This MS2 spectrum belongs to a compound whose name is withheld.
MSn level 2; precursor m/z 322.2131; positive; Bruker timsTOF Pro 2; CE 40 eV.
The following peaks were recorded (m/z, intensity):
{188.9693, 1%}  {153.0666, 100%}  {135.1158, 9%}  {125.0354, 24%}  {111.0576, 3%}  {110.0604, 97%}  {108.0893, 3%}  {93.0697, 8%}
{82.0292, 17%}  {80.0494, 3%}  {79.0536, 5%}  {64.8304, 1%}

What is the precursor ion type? [M+H]+. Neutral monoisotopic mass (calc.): 321.2052. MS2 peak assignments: 153.0666 C7H9N2O2+, 125.0354 C5H5N2O2+, 110.0604 C6H8NO+. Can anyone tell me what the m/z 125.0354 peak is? C5H5N2O2+. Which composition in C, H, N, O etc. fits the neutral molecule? C17H27N3O3. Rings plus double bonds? 6. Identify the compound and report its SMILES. CCn1cc(CNC(=O)CCCC2CCCCC2)c(=O)[nH]c1=O.
